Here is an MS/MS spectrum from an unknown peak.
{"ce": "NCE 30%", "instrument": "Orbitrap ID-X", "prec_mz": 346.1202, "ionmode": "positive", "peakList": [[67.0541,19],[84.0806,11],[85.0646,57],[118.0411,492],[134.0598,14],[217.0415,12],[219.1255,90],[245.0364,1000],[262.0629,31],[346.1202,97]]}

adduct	[M+H]+
fragments	245.0364 C14H10ClO2+, 219.1255 C13H17NO2+, 85.0646 C5H9O+
formula	C19H20ClNO3
groups	amide; benzene ring; aryl chloride
smiles	O=C(NCC1CCCO1)c1ccc(COc2ccc(Cl)cc2)cc1
